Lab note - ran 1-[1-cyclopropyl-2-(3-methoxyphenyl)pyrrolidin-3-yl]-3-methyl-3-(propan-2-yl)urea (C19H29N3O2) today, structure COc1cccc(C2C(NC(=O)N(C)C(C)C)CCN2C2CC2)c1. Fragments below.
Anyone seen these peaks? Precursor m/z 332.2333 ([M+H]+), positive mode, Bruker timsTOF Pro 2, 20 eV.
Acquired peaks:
strong (>30%): 332.234 259.145
medium (5-30%): 216.139 261.161
weak (<5%): 100.076 190.087
Collision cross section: 186.3
